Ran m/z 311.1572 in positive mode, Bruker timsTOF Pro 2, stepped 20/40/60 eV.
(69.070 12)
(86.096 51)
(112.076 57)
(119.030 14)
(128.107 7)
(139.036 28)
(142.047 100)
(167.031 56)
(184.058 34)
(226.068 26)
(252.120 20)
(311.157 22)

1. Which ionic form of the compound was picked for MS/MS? [M+H]+
2. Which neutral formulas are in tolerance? C11H18N8O3 (-0.8 ppm), C16H20F2N2O2 (+2.1 ppm), C10H22N4O7 (+3.5 ppm); 28 CHNOPSFCl formulas within 10 ppm
3. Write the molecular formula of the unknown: C16H20F2N2O2
4. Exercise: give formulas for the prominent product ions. 167.031 C9H5F2O+; 142.047 C7H6F2N+; 112.076 C6H10NO+
5. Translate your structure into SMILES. CC(=O)NC(CC(=O)N1CCCC1C)c1ccc(F)cc1F
